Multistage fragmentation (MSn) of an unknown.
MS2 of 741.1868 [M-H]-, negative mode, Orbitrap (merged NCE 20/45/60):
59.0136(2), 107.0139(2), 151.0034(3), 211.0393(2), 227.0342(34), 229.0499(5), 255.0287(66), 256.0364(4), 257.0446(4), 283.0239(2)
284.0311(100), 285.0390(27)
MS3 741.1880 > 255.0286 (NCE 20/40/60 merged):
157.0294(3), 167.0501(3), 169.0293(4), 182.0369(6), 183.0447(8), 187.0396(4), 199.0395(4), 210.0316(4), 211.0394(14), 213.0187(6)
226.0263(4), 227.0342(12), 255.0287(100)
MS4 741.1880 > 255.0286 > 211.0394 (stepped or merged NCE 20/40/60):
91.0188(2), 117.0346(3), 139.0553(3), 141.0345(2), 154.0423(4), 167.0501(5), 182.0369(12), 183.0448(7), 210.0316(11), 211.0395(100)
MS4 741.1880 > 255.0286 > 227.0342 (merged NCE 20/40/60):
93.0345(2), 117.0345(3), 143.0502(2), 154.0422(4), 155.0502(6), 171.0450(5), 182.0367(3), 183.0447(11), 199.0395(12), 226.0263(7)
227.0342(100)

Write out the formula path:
C32H37O20- -(C18H30O15)-> C14H7O5- -(CO2)-> C13H7O3-
C32H37O20- -(C18H30O15)-> C14H7O5- -(CO)-> C13H7O4-
1. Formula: C32H38O20
2. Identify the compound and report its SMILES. O=c1c(OC2OC(CO)C(O)C(OC3OC(CO)C(O)C(O)C3OC3OCC(O)C(O)C3O)C2O)c(-c2ccc(O)cc2)oc2cc(O)cc(O)c12
